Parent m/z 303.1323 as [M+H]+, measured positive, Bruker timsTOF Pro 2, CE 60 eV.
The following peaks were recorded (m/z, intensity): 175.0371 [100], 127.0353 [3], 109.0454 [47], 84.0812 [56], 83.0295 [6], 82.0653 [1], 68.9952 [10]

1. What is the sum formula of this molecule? C14H17F3N2O2
2. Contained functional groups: amide, primary amine, benzene ring, piperidine, trifluoromethyl
3. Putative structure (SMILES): NC1CCCN(C(=O)Cc2ccc(OC(F)(F)F)cc2)C1
4. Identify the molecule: 1-(3-aminopiperidin-1-yl)-2-[4-(trifluoromethoxy)phenyl]ethan-1-one
